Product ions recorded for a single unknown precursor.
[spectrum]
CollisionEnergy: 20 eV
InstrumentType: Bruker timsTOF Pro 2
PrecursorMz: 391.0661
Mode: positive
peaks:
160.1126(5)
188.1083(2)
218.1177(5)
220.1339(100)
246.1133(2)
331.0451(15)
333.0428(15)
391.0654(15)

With [M+H]+ as the ion type, we get M = 391.0661 - 1.0073 = 390.0588.
Allowing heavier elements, C18H19BrN2O3 fits at +2.4 ppm (RDBE 10).
Fragment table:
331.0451 C16H16BrN2O+, loss of C2H4O2
220.1339 C13H18NO2+, loss of C5H2BrNO
218.1177 C13H16NO2+, loss of C5H4BrNO
160.1126 C11H14N+, loss of C7H6BrNO3
Fragment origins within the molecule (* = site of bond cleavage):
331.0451 *C1(c2ccccc2)CCN(C(=O)c2cc(Br)c[nH]2)CC1
220.1339 *N1CCC(C(=O)OC)(c2ccccc2)CC1
218.1177 *N1CCC(C(=O)OC)(c2ccccc2)CC1
160.1126 *N1CCC(*)(c2ccccc2)CC1
These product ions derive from COC(=O)C1(c2ccccc2)CCN(C(=O)c2cc(Br)c[nH]2)CC1, molecular formula C18H19BrN2O3.
